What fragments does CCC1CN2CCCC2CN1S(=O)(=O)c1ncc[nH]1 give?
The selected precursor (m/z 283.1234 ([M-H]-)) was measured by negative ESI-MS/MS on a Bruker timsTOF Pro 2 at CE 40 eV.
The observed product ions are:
major (above 30% of base peak) | 82.016; 129.985 [C3H2N2O2S-]; 283.124 [C12H19N4O2S-]
moderate (5-30%) | 66.022 [C3H2N2-]
minor (below 5%) | 130.994 [C3H3N2O2S-]
